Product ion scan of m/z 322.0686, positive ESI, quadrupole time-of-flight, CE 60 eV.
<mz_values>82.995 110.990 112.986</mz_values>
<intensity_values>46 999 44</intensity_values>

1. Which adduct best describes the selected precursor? [M+H]+
2. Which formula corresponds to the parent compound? C14H15N3O2S2
3. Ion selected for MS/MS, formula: C14H16N3O2S2+
4. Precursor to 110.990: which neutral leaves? C9H13N3OS
5. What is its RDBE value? 9
6. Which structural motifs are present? amide; pyrrolidine; thiophene; thiazole
7. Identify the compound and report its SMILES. Cc1csc(NC(=O)C2CCCN2C(=O)c2cccs2)n1
8. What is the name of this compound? (2S)-N-(4-methyl-1,3-thiazol-2-yl)-1-(thiophene-2-carbonyl)pyrrolidine-2-carboxamide
